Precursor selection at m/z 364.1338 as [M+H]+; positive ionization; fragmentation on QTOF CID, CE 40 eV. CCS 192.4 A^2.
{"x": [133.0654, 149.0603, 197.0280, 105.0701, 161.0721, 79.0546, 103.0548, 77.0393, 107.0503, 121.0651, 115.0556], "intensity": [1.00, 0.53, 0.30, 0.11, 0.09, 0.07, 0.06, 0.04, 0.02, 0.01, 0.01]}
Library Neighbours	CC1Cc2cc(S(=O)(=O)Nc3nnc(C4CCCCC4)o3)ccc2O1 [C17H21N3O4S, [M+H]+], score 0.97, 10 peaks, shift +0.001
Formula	C17H21N3O4S
Fragments	197.0280 C9H9O3S+, 133.0654 C9H9O+, 105.0701 C8H9+, 103.0548 C8H7+, 79.0546 C6H7+, 77.0393 C6H5+
Smiles	CC1Cc2cc(S(=O)(=O)Nc3nnc(CC4CCCC4)o3)ccc2O1
